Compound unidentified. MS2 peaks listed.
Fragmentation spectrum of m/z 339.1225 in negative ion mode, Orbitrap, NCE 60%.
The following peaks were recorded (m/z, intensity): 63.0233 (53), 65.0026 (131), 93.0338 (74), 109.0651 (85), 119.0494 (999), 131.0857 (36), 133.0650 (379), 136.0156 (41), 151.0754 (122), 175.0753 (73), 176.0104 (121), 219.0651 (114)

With [M-H]- as the ion type, we get M = 339.1225 + 1.0073 = 340.1298.
Tolerance 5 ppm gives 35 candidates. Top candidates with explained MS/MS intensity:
C13H17FN6O4 +0.7 ppm, 100%
C14H21N4O4P -0.8 ppm, 100%
C20H20O5 -3.8 ppm, 100%
Coverage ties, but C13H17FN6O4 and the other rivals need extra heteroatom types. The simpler C20H20O5 is right (-3.8 ppm; RDBE 11).
Going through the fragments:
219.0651 C12H11O4-, loss of C8H8O
176.0104 C9H4O4-, loss of C11H15O
151.0754 C9H11O2-, loss of C11H8O3
133.0650 C9H9O-, loss of C11H10O4
119.0494 C8H7O-, loss of C12H12O4
Substructure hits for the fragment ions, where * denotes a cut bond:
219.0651 *Oc1c(CC=C(C)C)c(O)cc(O)c1C(*)=O
176.0104 *c1c(O)cc(O)c2c1OC(*)CC2=O
151.0754 *C(=O)CC(*)c1ccc(O)cc1
119.0494 *CC(*)c1ccc(O)cc1
Structure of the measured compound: 8-Prenylnaringenin, C20H20O5, CC(C)=CCc1c(O)cc(O)c2c1OC(c1ccc(O)cc1)CC2=O.
Biosynthesis-based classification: Shikimates and Phenylpropanoids; Flavonoids
